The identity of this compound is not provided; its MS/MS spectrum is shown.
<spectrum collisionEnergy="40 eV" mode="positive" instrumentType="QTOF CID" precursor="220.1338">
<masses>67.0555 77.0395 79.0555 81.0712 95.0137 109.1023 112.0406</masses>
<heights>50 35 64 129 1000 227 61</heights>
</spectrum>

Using [M+H-CH3OH]+, the arithmetic 220.1338 + 31.0189 gives 251.1527 Da for M.
Accurate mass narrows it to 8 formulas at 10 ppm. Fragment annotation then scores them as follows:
C11H22FNO4 -2.2 ppm, 100%
C14H21NO3 +2.4 ppm, 100%
C9H22ClN5O +5.8 ppm, 90%
C7H18FN7O2 +8.5 ppm, 18%
Candidate C14H21NO3 preferred (+2.4 ppm, RDBE 5); candidates such as C11H22FNO4 achieve the same coverage only with more heteroatom kinds.
Fragment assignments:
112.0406 C5H6NO2+, loss of C8H12
109.1023 C8H13+, loss of C5H5NO2
95.0137 C5H3O2+, loss of C8H15N
81.0712 C6H9+, loss of C7H9NO2
79.0555 C6H7+, loss of C7H11NO2
Putative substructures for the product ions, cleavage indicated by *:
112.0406 *NC(=O)c1ccco1
109.1023 *CC1(*)CCC(C)CC1
95.0137 *C(=O)c1ccco1
81.0712 *CCC(C)CC*
Which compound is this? N-[(1-methoxy-4-methylcyclohexyl)methyl]furan-2-carboxamide, C14H21NO3, SMILES C1CC(CNC(=O)c2ccco2)(OC)CCC1C.
